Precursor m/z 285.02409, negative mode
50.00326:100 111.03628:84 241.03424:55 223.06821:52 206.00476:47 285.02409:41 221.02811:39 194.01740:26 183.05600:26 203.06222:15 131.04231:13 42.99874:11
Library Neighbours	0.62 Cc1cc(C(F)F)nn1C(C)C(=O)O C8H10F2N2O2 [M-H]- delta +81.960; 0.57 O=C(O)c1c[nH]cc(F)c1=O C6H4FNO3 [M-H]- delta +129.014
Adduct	[M-H]-
Candidate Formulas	C16H6N4S (+0.2 ppm), C12H9ClF2N2O2 (-2.4 ppm), C11H10O9 (-3.9 ppm), C13H13ClFO2P (-4.2 ppm); 26 CHNOPSFCl formulas within 5 ppm
Formula	C12H9ClF2N2O2
Name	1-(2-chlorophenyl)-5-(difluoromethyl)-3-methyl-1H-pyrazole-4-carboxylic acid
Smiles	Cc1nn(-c2ccccc2Cl)c(C(F)F)c1C(=O)O
Instrument	Orbitrap ID-X, MSn scans merged into one pseudo-MS2
Collision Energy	merged NCE 15/20/40/60
